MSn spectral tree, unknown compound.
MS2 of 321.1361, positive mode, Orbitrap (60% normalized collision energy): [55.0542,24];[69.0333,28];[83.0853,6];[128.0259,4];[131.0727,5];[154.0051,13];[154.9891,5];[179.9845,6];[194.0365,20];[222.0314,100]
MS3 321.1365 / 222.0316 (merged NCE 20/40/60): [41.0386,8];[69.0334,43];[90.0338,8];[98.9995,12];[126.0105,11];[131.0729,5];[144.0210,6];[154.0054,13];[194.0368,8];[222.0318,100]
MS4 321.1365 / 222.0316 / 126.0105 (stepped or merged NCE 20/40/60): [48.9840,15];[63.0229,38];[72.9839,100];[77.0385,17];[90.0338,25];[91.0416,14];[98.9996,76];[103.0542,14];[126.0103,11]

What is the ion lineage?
C17H22ClN2O2+, minus C6H13N gives C11H9ClNO2+, minus C5H4O2 gives C6H5ClN+
Which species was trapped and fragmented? [M+H]+
Which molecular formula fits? C17H21ClN2O2
What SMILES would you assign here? O=C(NC1CCCCC1)c1cc(NC(=O)C2CC2)ccc1Cl
Common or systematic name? 2-chloro-N-cyclohexyl-5-[(cyclopropylcarbonyl)amino]benzamide
